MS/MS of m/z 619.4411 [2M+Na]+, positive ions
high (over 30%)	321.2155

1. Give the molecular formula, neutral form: C16H30N2O3
2. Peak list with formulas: 321.2155 C16H30N2NaO3+
3. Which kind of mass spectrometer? Bruker timsTOF Pro 2
4. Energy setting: 20 eV
5. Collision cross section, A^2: 253.5
